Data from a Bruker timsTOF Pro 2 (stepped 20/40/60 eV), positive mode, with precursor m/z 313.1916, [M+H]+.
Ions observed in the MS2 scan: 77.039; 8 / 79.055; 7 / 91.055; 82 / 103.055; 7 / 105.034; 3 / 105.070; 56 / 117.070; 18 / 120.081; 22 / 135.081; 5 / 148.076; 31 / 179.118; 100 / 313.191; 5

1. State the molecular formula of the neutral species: C19H24N2O2
2. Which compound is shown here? 4-{[(3-hydroxy-1-phenylpropyl)(methyl)amino]methyl}-N-methylbenzamide
3. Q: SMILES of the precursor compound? CNC(=O)c1ccc(CN(C)C(CCO)c2ccccc2)cc1
